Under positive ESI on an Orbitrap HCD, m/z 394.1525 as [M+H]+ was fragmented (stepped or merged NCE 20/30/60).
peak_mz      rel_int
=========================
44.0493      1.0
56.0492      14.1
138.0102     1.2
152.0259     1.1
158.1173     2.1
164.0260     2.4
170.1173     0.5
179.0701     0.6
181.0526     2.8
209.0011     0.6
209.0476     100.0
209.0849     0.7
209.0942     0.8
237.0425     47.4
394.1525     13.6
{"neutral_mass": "393.1455", "precursor_ion": "C19H25ClN3O4+", "fragments": "237.0425 C11H10ClN2O2+; 209.0476 C10H10ClN2O+; 56.0492 C3H6N+", "formula": "C19H24ClN3O4", "rdbe": "9", "groups": "ester, amide, urea, benzene ring, piperidine, aryl chloride", "smiles": "CCOC(=O)C1CCCN(C(=O)CN2CCN(c3cccc(Cl)c3)C2=O)C1"}
